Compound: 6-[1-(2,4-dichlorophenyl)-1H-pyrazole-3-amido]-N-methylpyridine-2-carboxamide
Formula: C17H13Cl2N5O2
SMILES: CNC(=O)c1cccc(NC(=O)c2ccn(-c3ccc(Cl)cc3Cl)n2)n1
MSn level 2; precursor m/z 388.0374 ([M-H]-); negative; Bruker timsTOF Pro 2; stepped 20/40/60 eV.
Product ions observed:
139.030 | 29% C9H3N2-; 159.973 | 13%; 175.007 | 37% C9H4ClN2-; 210.984 | 100% C9H5Cl2N2-
331.016 | 4% C15H9Cl2N4O-; 388.038 | 93% C17H12Cl2N5O2-
